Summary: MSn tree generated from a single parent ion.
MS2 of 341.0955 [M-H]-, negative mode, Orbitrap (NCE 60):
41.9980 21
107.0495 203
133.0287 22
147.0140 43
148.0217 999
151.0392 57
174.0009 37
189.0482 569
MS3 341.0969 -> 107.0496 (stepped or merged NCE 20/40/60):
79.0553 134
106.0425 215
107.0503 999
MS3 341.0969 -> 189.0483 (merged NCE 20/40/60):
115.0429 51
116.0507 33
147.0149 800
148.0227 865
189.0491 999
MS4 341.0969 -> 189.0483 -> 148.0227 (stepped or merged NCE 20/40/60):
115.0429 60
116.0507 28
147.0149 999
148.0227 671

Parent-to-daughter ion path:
C18H17N2O3S- -(C11H10N2O2S)-> C7H7O-
C18H17N2O3S- -(C8H8O3)-> C10H9N2S- -(C2H3N)-> C8H6NS-
Give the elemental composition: C18H18N2O3S
Predicted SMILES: Cc1nc(-c2ccc(NC(=O)C3CC=CCC3C(=O)O)cc2)cs1
Library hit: 6-{[4-(2-methyl-1,3-thiazol-4-yl)anilino]carbonyl}-3-cyclohexene-1-carboxylic acid
